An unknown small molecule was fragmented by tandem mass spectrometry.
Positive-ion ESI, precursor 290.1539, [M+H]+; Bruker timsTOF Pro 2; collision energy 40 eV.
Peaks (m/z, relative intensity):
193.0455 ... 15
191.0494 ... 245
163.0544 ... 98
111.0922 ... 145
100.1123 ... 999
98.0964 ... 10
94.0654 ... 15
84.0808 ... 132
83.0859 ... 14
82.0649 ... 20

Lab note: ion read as [M+H]+, so M = 290.1539 - 1.0073 = 289.1466 Da.
Accurate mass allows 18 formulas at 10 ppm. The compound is C12H23N3O3S (+2.1 ppm, 3 rings plus double bonds).
Candidate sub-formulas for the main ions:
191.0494 C6H11N2O3S+, loss of C6H13N
163.0544 C5H11N2O2S+, loss of C7H13NO
111.0922 C6H11N2+, loss of C6H13NO3S
100.1123 C6H14N+, loss of C6H10N2O3S
84.0808 C5H10N+, loss of C7H14N2O3S
We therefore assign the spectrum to C1(=O)NCCCCC1NS(=O)(=O)N1CCCCCC1, a compound of formula C12H23N3O3S.
